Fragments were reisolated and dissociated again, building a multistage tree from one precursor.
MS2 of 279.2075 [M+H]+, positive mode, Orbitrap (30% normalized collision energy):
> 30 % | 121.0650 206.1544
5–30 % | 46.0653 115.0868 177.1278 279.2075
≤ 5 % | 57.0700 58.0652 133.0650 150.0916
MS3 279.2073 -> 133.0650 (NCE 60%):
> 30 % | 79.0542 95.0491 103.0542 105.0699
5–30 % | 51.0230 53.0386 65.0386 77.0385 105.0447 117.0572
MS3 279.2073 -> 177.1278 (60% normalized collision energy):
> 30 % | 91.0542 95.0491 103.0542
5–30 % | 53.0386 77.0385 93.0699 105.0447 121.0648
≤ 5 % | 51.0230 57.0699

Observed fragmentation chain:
C16H27N2O2+ -(C7H18N2O)-> C9H9O+
C16H27N2O2+ -(C4H10N2O)-> C12H17O+
Assigned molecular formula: C16H26N2O2. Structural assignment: CCCCOc1cccc(CCNCC(=O)N(C)C)c1. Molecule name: Evenamide.
